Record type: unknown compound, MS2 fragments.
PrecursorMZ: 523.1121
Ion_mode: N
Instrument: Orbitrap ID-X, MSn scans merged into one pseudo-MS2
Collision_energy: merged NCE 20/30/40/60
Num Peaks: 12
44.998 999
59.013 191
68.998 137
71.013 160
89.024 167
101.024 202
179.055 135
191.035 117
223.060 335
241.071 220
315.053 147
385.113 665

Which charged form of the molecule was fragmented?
[M+HCOO]-
Provide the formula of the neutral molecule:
C19H26O12S
Which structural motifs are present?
ester, alcohol, methoxy, thioether, glycoside
Which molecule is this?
Paederosidic acid methyl ester
Structure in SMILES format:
COC(=O)C1=COC(OC2OC(CO)C(O)C(O)C2O)C2C(COC(=O)SC)=CC(O)C12
From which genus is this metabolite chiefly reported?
Paederia
